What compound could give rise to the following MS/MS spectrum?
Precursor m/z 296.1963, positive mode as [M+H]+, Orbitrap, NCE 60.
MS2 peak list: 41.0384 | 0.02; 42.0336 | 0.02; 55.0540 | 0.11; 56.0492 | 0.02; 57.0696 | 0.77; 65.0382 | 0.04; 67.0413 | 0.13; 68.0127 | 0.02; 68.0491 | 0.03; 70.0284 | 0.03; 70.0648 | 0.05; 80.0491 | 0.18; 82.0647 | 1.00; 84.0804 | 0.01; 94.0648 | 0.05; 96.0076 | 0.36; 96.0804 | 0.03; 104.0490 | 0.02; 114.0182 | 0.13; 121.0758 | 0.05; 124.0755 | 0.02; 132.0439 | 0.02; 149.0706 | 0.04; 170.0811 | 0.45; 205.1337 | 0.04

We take [M+H]+, so the intact neutral weighs 296.1963 - 1.0073 = 295.1890 Da.
Candidate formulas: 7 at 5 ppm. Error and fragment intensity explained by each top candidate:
C13H27F2N3S -1.2 ppm, 76%
C15H25N3O3 -1.9 ppm, 99%
C8H25N9OS -4.2 ppm, 73%
The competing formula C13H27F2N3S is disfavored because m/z 96.0076, explained by C15H25N3O3 as C4H2NO2+, is not a subformula ion of it.
Best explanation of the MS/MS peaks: C15H25N3O3 (-1.9 ppm, RDBE 5).
Main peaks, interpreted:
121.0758 C7H9N2+, loss of C8H17NO3
96.0076 C4H2NO2+, loss of C11H24N2O
94.0648 C6H8N+, loss of C9H18N2O3
82.0647 C5H8N+, loss of C10H18N2O3
80.0491 C5H6N+, loss of C10H20N2O3
70.0648 C4H8N+, loss of C11H18N2O3; pyrrolinium (proline/pyrrolidine immonium)
67.0413 C4H5N+, loss of C11H21N2O3
57.0696 C4H9+, loss of C11H17N3O3; butyl cation
55.0540 C4H7+, loss of C11H19N3O3
The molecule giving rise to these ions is CCOC1CN(C(=O)c2coc(C(C)(C)C)n2)CC1CN (C15H25N3O3).
